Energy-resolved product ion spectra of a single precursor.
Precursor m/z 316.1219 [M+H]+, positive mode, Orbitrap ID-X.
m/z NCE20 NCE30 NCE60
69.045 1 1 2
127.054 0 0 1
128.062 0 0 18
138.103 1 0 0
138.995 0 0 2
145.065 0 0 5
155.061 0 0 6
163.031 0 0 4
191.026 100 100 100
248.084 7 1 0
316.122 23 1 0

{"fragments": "191.026 C11H8ClO+; 128.062 C10H8+", "formula": "C17H18ClN3O", "smiles": "Clc1cccc(-c2ccc(CNCCCn3ccnc3)o2)c1"}
